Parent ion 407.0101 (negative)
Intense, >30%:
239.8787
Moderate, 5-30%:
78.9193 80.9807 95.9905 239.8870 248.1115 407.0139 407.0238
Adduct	[M-H]-
Neutral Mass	408.0177
Formula	C14H21BrN2O3S2
Precursor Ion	C14H20BrN2O3S2-
Smiles	NS(=O)(=O)c1cc(C(=O)NCC2CCCCCCC2)sc1Br
Name	5-bromo-N-(cyclooctylmethyl)-4-sulfamoylthiophene-2-carboxamide
Instrument	Bruker timsTOF Pro 2
Collision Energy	20/40/60 eV combined
Ccs	196.1
